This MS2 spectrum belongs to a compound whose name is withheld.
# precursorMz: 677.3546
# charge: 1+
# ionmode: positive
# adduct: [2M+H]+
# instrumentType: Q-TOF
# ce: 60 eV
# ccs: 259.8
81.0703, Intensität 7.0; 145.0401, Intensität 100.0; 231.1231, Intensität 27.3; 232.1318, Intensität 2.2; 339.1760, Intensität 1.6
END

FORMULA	C19H22N4O2
SMILES	C1CN(C(=O)c2ccc3[nH]cnc3c2)CCN1C(=O)C1CC=CCC1
NAME	5-[4-(cyclohex-3-ene-1-carbonyl)piperazine-1-carbonyl]-1H-1,3-benzodiazole
